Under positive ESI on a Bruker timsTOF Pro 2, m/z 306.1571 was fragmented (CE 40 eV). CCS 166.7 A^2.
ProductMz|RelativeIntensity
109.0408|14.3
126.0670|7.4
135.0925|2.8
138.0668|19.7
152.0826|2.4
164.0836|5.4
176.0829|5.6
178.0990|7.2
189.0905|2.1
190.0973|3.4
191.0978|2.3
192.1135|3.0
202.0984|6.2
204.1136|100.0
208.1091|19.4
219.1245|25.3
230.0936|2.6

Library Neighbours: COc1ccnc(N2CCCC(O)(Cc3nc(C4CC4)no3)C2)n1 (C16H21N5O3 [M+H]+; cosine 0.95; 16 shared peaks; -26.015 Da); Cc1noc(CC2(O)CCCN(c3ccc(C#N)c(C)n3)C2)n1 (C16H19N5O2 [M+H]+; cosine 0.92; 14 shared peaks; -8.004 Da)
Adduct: [M+H]+
Formula: C14H19N5O3
Precursor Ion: C14H20N5O3+
Fragments: 208.1091 C10H14N3O2+, 204.1136 C11H14N3O+, 138.0668 C6H8N3O+
Smiles: COc1ccnc(N2CCCC(O)(Cc3nc(C)no3)C2)n1
Name: 1-(4-methoxypyrimidin-2-yl)-3-[(3-methyl-1,2,4-oxadiazol-5-yl)methyl]piperidin-3-ol
